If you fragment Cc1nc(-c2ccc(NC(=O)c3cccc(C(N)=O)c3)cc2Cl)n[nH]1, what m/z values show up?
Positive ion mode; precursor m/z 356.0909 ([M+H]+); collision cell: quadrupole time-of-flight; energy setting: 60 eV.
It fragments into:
```text
m=181.0412 h=100
m=92.0503 h=96
m=103.0185 h=80
m=148.0402 h=62
m=120.0449 h=58
m=285.0544 h=58
m=242.0253 h=53
m=192.0710 h=45
m=104.0263 h=44
m=76.0318 h=40
m=230.0381 h=38
m=179.0610 h=35
```
CCS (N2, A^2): 181.9
